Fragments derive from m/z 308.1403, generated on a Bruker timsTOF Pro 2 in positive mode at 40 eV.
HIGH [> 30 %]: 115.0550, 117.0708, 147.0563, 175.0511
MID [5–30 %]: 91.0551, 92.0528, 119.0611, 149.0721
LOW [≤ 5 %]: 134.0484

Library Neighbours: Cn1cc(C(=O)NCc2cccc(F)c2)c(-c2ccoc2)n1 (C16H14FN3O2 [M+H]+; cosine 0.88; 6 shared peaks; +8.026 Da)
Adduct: [M+H]+
Neutral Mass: 307.1321
Formula: C18H17N3O2
Groups: amide, benzene ring, imidazole
Smiles: Cn1c(=O)[nH]c2ccc(C(=O)NCC3Cc4ccccc43)cc21
